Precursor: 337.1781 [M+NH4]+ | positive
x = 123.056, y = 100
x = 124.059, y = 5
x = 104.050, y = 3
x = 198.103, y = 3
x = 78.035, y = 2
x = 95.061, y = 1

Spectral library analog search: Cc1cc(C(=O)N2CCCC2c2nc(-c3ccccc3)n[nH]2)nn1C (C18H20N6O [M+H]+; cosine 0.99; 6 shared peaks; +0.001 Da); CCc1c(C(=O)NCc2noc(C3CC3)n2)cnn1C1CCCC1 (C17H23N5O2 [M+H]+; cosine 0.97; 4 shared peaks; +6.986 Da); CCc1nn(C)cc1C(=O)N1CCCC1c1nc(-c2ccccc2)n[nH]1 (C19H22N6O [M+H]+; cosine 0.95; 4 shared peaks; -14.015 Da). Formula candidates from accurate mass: C17H22ClN3O (-2.7 ppm), C10H18F5N5O (+3.5 ppm), C7H23ClFN9S (-8.4 ppm); 34 CHNOPSFCl formulas within 10 ppm. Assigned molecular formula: C17H22ClN3O. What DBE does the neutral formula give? 8. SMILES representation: CC1CN(C2CC2)CC1NC(=O)N1Cc2ccc(Cl)cc2C1. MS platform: Bruker timsTOF Pro 2. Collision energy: 60 eV. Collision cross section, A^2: 185.2.
